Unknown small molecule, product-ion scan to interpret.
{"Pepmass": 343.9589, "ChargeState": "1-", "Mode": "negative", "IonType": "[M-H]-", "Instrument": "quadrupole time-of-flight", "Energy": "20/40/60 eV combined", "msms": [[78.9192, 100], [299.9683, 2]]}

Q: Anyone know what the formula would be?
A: C12H12BrNO4S
Q: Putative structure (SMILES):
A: O=C(O)c1ccc(S(=O)(=O)N2CC=CCC2)cc1Br
